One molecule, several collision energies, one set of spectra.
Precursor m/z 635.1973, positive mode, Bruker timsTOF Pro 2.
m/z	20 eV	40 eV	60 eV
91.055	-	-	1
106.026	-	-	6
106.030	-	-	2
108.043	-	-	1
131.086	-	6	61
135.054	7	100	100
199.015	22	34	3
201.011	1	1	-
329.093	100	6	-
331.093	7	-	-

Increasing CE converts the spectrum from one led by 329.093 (C15H18N2NaO3S+) to one led by 135.054 (C5H8N2NaO+).
Q: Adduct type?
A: [2M+Na]+
Q: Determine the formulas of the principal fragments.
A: 329.093 C15H18N2NaO3S+, 135.054 C5H8N2NaO+, 131.086 C10H11+
Q: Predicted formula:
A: C15H18N2O3S
Q: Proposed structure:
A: CCc1nc(CS(=O)(=O)C2CCCc3ccccc32)no1
